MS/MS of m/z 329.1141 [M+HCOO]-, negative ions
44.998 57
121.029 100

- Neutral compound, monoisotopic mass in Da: 284.1161
- Possible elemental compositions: C16H16N2O3 (-0.7 ppm), C7H18FN6O3P (-1.1 ppm), C8H20N4O5S (+1.6 ppm); 17 CHNOPSFCl formulas within 5 ppm
- What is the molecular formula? C16H16N2O3
- Peak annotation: 121.029 C7H5O2-, 44.998 CHO2-
- SMILES: O=C(NCCCOC(=O)c1ccccc1)c1ccncc1
- Which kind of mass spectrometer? Orbitrap ID-X
- Which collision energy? 20% (normalized)
